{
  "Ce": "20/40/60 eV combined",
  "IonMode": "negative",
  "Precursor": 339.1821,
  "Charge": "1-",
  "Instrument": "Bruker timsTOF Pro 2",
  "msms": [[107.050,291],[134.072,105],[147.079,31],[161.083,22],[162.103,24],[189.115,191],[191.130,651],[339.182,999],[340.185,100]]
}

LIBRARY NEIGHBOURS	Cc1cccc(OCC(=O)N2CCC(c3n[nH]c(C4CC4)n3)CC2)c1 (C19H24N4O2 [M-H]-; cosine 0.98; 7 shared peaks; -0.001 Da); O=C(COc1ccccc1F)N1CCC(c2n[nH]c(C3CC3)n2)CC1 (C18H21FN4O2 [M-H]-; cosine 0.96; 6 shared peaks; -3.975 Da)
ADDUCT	[M-H]-
CANDIDATE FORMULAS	C16H28ClF3N2 (+0.2 ppm), C15H29FO7 (-1.0 ppm), C19H24N4O2 (-1.6 ppm), C11H25FN6O5 (+6.9 ppm), C22H28OS (+9.7 ppm); 36 CHNOPSFCl formulas within 10 ppm
FORMULA	C19H24N4O2
FRAGMENTS	191.130 C10H15N4-, 189.115 C10H13N4-, 107.050 C7H7O-
SMILES	Cc1ccccc1OCC(=O)N1CCC(c2n[nH]c(C3CC3)n2)CC1
